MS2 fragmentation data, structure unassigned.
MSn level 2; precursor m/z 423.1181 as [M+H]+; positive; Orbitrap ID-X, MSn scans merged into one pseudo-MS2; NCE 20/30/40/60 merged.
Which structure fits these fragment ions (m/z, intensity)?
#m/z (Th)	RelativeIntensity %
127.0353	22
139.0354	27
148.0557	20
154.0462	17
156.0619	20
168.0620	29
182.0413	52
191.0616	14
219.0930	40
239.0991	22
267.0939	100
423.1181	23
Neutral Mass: 422.1112
Precursor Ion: C20H21F2N2O4S+
Fragments: 267.0939 C13H13F2N2O2+, 239.0991 C12H13F2N2O+, 219.0930 C12H12FN2O+, 182.0413 C9H6F2NO+, 168.0620 C9H8F2N+, 156.0619 C8H8F2N+, 139.0354 C8H5F2+, 127.0353 C7H5F2+
Formula: C20H20F2N2O4S
Rdbe: 11
Groups: imide; sulfone; urea; benzene ring; aryl fluoride
Smiles: Cc1ccc(S(=O)(=O)CCCN2C(=O)NC(C)(c3ccc(F)cc3F)C2=O)cc1
Name: 5-(2,4-difluorophenyl)-5-methyl-3-[3-(4-methylbenzenesulfonyl)propyl]imidazolidine-2,4-dione
